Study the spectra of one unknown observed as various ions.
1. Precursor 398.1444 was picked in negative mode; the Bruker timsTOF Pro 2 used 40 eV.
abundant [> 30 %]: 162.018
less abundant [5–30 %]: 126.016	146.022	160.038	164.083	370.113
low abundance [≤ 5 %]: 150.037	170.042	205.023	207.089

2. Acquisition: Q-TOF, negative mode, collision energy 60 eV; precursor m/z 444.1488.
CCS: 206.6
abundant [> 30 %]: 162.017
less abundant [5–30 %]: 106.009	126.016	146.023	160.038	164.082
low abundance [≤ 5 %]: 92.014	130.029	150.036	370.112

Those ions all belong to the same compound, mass 399.1517 from 398.1444 as [M-H]-, 399.1506 from 444.1488 as [M+HCOO]-.
From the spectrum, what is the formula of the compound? C17H20F3N5O3. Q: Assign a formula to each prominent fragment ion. from the [M+HCOO]- precursor, 164.082 C8H10N3O-, 162.017 C6H3F3NO-, 160.038 C7H5F3N-, 146.023 C6H3F3N-, 126.016 C6H2F2N-. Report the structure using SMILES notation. CCOc1nc(C(F)(F)F)ccc1C(=O)NC1CCc2nc(COC)nn2C1.
